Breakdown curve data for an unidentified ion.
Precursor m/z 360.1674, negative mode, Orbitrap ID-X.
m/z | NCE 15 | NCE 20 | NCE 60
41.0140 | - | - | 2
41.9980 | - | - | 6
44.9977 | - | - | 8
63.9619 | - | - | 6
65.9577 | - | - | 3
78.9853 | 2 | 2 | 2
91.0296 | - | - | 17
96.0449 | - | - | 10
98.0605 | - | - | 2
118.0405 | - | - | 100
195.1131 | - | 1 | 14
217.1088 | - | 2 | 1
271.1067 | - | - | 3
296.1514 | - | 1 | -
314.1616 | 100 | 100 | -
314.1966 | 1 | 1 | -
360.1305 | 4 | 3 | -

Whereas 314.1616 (C16H20N5O2-) is the most intense fragment under gentle conditions, 118.0405 (C6H4N3-) prevails under harsh ones.
1. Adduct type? [M+HCOO]-
2. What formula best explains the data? C16H21N5O2
3. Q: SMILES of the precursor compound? CC(C)C(NC(=O)C1CCCC(=O)N1)c1nnc2ccccn12
